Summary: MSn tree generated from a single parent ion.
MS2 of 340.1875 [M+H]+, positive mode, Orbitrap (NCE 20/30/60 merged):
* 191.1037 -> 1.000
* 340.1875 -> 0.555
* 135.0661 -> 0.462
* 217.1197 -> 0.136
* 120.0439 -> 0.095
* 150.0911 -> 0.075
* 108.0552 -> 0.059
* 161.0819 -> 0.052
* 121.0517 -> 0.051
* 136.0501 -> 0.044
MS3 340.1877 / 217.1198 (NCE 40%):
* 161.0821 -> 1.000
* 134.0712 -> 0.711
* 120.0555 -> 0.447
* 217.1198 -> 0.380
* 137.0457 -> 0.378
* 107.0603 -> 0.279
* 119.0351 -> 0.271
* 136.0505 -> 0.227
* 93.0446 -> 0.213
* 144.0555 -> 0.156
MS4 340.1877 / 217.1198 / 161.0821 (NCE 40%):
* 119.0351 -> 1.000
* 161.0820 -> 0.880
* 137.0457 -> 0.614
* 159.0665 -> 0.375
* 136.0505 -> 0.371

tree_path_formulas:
C17H22N7O+, minus C7H9NO gives C10H13N6+, minus C2H4N2 gives C8H9N4+
{"formula": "C17H21N7O", "smiles": "C(C)n1nnc2c(N3CCN(c4ccccc4OC)CC3)ncnc21"}
